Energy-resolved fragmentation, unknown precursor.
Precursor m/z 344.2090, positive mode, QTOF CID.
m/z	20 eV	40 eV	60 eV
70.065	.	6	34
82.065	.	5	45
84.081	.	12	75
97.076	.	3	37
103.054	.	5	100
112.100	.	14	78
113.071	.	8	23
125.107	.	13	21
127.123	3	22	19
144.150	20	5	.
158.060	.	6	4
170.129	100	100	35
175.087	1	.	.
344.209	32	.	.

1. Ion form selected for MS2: [M+H]+
2. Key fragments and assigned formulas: 170.129 C8H16N3O+; 144.150 C7H18N3+; 127.123 C7H15N2+; 125.107 C7H13N2+; 113.071 C5H9N2O+; 112.100 C6H12N2+; 97.076 C5H9N2+; 84.081 C5H10N+
3. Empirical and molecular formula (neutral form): C18H25N5O2
4. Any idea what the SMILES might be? CN1CCN(C)C(CNC(=O)NCc2coc(-c3ccccc3)n2)C1
